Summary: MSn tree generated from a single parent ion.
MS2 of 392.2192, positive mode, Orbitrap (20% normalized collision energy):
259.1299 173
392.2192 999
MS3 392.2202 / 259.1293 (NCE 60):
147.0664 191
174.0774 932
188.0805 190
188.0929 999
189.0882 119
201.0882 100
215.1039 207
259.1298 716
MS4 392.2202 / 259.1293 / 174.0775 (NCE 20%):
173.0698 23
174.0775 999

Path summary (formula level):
C21H26N7O+, minus C9H11N gives C12H15N6O+, minus C4H7NO gives C8H8N5+
adduct: [M+H]+
formula: C21H25N7O
smiles: c1ccc(CN2CCN(c3nc(N4CCOCC4)c4nccnc4n3)CC2)cc1
name: 2-(4-benzylpiperazin-1-yl)-4-(morpholin-4-yl)pteridine
